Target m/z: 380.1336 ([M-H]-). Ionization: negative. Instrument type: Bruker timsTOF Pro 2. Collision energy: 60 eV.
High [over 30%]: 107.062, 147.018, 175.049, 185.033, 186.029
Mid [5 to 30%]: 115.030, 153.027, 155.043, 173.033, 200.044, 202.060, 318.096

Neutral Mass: 381.1413
Precursor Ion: C17H17F3N5O2-
Fragments: 202.060 C8H7F3N3-, 200.044 C8H5F3N3-, 186.029 C7H3F3N3-, 185.033 C8H4F3N2-, 175.049 C7H6F3N2-, 155.043 C7H5F2N2-, 147.018 C5H2F3N2-, 107.062 C6H7N2-
Formula: C17H18F3N5O2
Rdbe: 10
Groups: amide, pyrazole, pyrimidine, trifluoromethyl
Smiles: c1(C(=O)N2CCc3nc(C(F)(F)F)ncc3C2)n[nH]c2c1CC(C)OC2C
